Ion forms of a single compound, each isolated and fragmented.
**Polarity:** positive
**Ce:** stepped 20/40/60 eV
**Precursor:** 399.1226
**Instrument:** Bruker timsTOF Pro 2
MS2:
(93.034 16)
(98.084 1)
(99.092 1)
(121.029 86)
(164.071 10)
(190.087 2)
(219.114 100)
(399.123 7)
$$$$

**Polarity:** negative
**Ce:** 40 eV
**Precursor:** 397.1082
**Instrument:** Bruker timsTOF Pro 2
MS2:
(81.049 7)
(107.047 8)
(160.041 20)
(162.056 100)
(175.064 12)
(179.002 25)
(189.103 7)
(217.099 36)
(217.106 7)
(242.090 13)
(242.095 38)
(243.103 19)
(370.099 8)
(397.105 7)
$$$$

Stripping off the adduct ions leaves 398.1153 from 399.1226 as [M+H]+, 398.1155 from 397.1082 as [M-H]-.
Formula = C20H19ClN4O3
Fragments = from the [M-H]- precursor, 370.099 C19H17ClN3O3-; 217.099 C12H13N2O2-; 179.002 C8H4ClN2O-; 162.056 C9H8NO2-; 160.041 C9H6NO2-
Smiles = O=C(c1cccc(O)c1)N1CCN(Cc2nnc(-c3ccccc3Cl)o2)CC1
Name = 3-(4-{[5-(2-chlorophenyl)-1,3,4-oxadiazol-2-yl]methyl}piperazine-1-carbonyl)phenol
